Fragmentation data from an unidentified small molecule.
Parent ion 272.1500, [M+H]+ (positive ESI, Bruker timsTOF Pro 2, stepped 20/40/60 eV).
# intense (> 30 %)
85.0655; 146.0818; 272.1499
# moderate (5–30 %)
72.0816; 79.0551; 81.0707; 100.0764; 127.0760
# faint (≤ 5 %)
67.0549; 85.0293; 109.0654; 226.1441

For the [M+H]+ case the neutral comes to 272.1500 - 1.0073 = 271.1427 Da.
Accurate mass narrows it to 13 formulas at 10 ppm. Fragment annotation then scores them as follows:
C14H17N5O -2.2 ppm, 44%
C13H21NO5 +2.8 ppm, 100%
C11H18FN5O2 -6.4 ppm, 53%
C7H22N5O4P +6.6 ppm, 83%
C12H22N3O2P -8.3 ppm, 51%
Of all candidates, C13H21NO5 explains the product ions best (+2.8 ppm, RDBE 4).
Peak-by-peak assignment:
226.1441 C12H20NO3+, loss of formic acid (or H2O + CO) (CH2O2)
146.0818 C6H12NO3+, loss of C7H10O2
127.0760 C7H11O2+, loss of C6H11NO3
100.0764 C5H10NO+, loss of C8H12O4; methylene-morpholinium
85.0655 C5H9O+, loss of C8H13NO4
85.0293 C4H5O2+, loss of C9H17NO3
81.0707 C6H9+, loss of C7H13NO5
79.0551 C6H7+, loss of C7H15NO5
72.0816 C4H10N+, loss of C9H12O5
Give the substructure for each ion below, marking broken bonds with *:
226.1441 *C1CN(C(=O)CC2CCCCO2)CC(C)O1
146.0818 *N1CC(C)OC(C(=O)O)C1
127.0760 *C(=O)CC1CCCCO1
100.0764 *C1CN(*)CC(C)O1
With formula C13H21NO5, the structure that explains the spectrum is CC1CN(C(=O)CC2CCCCO2)CC(C(=O)O)O1.
